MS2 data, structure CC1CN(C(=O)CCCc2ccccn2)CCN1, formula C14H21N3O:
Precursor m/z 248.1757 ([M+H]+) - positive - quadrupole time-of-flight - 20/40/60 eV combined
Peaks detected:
148.077 100 C9H10NO+
120.082 87 C8H10N+
92.050 24 C6H6N+
248.176 10 C14H22N3O+
78.034 6 C5H4N+
93.058 3 C6H7N+
118.065 3 C8H8N+
101.108 3 C5H13N2+
Collision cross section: 157.2
